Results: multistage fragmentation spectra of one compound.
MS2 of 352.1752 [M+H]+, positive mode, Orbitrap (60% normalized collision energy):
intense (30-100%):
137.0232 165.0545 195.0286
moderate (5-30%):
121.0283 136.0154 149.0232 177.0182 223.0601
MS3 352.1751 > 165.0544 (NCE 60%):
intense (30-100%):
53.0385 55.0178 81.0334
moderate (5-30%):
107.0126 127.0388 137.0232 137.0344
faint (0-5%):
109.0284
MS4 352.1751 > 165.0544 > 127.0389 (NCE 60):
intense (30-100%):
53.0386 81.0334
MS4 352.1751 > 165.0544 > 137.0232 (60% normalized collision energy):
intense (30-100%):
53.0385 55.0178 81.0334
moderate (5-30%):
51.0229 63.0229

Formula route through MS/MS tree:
C18H26NO6+ -(C9H17NO3)-> C9H9O3+ -(C3H2)-> C6H7O3+
C18H26NO6+ -(C9H17NO3)-> C9H9O3+ -(C2H4)-> C7H5O3+
Empirical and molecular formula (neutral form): C18H25NO6. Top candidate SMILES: CCOc1cc(C(=O)N(C)CC2CCCCO2)ccc1OCC(=O)O.
